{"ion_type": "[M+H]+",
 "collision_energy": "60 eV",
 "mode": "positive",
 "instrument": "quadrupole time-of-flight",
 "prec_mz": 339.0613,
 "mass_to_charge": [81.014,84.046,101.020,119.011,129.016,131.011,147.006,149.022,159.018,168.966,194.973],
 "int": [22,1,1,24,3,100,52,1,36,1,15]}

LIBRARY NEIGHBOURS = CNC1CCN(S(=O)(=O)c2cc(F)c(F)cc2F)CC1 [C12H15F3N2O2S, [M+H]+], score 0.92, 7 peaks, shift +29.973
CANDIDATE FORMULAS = C23H8F2O (-0.9 ppm), C12H13F3N2O4S (-2.3 ppm), C12H14Cl2F2N4O (+8.1 ppm); 126 CHNOPSFCl formulas within 10 ppm
FORMULA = C12H13F3N2O4S
FRAGMENTS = 194.973 C6H2F3O2S+
RDBE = 6
GROUPS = amide; methoxy; sulfonamide; benzene ring; pyrrolidine; aryl fluoride
SMILES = COC1CC(C(N)=O)N(S(=O)(=O)c2ccc(F)c(F)c2F)C1
